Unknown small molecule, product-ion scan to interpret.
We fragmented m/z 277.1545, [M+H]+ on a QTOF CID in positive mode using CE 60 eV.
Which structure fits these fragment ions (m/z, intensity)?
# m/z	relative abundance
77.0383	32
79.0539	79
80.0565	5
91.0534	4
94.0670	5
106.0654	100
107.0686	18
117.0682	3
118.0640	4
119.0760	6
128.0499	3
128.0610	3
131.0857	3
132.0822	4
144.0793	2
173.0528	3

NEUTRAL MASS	276.1474
PRECURSOR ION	C15H21N2O3+
FRAGMENTS	132.0822 C9H10N+, 106.0654 C7H8N+, 94.0670 C6H8N+, 79.0539 C6H7+, 77.0383 C6H5+
DIAGNOSTIC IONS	91.0534 = benzyl/tropylium; 77.0383 = phenyl
FORMULA	C15H20N2O3
RDBE	7
GROUPS	amide; benzene ring
SMILES	CC(OCC1CC1)C(=O)NC(C(N)=O)c1ccccc1
